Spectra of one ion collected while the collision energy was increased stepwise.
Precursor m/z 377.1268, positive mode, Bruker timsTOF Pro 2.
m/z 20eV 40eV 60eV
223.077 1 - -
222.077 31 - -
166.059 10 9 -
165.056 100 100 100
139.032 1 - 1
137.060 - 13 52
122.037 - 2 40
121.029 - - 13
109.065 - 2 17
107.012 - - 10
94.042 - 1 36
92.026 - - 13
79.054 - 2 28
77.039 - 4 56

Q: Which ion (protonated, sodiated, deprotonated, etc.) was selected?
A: [M+H]+
Q: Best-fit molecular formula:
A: C19H21ClN2O4
Q: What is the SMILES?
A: COc1ccc(C(=O)NCC(=O)NCc2cc(Cl)ccc2C)cc1OC
